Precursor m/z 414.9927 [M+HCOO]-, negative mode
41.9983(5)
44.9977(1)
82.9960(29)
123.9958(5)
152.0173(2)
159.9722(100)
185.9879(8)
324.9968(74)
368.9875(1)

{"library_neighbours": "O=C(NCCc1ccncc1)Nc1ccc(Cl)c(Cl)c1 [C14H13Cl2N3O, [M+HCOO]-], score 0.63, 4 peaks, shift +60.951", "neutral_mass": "369.9946", "formula": "C15H12Cl2N2O3S", "rdbe": "10", "smiles": "O=C(NCC1CN(c2ccc(Cl)c(Cl)c2)C(=O)O1)c1cccs1", "instrument": "Orbitrap ID-X, MSn scans merged into one pseudo-MS2", "collision_energy": "stepped or merged NCE 15/20/40/60"}
